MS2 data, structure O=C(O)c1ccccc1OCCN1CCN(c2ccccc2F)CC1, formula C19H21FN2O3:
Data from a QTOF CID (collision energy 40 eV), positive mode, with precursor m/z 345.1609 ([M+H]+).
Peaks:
mid (5-30%): 138.072 [C8H9FN+]	162.072 [C10H9FN+]	163.068 [C9H8FN2+]	177.083 [C10H10FN2+]	192.107 [C11H13FN2+]	205.115 [C12H14FN2+]	206.121. high (30-100%): 84.082 [C5H10N+]	122.041 [C7H5FN+]	150.072 [C9H9FN+]	178.091 [C10H11FN2+]	207.130 [C12H16FN2+].
